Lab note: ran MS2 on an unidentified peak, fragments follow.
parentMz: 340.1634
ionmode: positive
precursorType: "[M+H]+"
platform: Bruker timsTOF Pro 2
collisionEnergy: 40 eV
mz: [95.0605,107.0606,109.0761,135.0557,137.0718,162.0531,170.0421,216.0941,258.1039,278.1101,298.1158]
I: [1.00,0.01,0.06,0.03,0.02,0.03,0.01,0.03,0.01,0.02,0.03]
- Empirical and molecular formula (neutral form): C17H20F3N3O
- Top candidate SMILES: CC(C)N(C(=O)CCc1cnn(C)c1)c1cccc(C(F)(F)F)c1
- Assigned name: 3-(1-methyl-1H-pyrazol-4-yl)-N-(propan-2-yl)-N-[3-(trifluoromethyl)phenyl]propanamide
